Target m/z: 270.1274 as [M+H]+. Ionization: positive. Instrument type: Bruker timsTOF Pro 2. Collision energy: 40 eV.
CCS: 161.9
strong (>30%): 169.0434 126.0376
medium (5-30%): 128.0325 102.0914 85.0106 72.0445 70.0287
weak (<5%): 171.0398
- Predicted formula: C12H19N3O2S
- Molecular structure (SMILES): s1cc(CCNC(=O)N2CCOCC2C)nc1C
